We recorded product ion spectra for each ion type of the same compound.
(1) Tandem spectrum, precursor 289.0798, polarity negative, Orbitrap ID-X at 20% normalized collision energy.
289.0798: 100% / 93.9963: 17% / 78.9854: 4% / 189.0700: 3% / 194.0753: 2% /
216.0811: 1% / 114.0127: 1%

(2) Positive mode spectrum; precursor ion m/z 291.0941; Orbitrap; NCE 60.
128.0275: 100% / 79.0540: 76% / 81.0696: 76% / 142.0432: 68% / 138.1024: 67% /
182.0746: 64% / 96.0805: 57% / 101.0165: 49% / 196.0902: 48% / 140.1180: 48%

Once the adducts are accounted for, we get 290.0871 from 289.0798 as [M-H]-; 290.0868 from 291.0941 as [M+H]+.
formula: C10H18N4O2S2
fragments: from the [M-H]- precursor, 93.9963 CH4NO2S-; 78.9854 CH3O2S-
smiles: Cc1nsc(N2CCCCC2CNS(C)(=O)=O)n1
